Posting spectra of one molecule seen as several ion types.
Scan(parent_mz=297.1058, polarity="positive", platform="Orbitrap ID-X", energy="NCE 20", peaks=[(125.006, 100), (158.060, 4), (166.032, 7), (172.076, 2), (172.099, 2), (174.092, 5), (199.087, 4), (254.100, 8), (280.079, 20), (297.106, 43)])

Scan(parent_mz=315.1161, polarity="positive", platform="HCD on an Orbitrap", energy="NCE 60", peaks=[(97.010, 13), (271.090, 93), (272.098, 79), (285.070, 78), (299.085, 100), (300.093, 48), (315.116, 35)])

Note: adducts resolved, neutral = 314.1091 from 297.1058 as [M+H-H2O]+; 314.1088 from 315.1161 as [M+H]+.
1. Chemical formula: C17H18N2O2S
2. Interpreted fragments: from the [M+H]+ precursor, 300.093 C16H16N2O2S+, 299.085 C16H15N2O2S+, 285.070 C15H13N2O2S+, 272.098 C15H16N2OS+, 271.090 C15H15N2OS+
3. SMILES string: Cc1csc(C(=O)NCC(O)c2cn(C)c3ccccc23)c1
